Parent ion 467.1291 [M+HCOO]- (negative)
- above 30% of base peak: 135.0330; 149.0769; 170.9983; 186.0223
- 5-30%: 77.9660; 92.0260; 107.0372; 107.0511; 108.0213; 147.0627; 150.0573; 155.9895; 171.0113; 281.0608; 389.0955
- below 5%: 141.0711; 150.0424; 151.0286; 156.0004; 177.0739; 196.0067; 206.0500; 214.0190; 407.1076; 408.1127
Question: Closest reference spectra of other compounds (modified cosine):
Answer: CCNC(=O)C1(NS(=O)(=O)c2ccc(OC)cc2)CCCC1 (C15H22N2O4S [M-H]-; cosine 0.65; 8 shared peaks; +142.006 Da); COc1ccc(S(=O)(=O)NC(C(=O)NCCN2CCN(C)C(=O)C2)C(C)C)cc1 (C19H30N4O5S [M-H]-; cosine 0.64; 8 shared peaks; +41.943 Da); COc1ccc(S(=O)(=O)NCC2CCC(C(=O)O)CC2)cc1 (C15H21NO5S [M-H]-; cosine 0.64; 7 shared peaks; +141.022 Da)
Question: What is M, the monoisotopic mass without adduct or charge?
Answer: 422.1312
Question: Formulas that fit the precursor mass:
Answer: C20H23FN2O5S (-0.6 ppm), C10H18F4N8O6 (+5.6 ppm), C10H27ClN8O4S2 (+5.6 ppm); 226 CHNOPSFCl formulas within 10 ppm
Question: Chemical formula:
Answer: C20H23FN2O5S
Question: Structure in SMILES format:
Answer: COc1ccc(S(=O)(=O)N2CCC(CO)(Cc3ccc(F)cc3)C2)cc1C(N)=O
Question: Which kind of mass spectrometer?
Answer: Bruker timsTOF Pro 2
Question: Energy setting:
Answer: 60 eV
Question: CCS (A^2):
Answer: 200.9
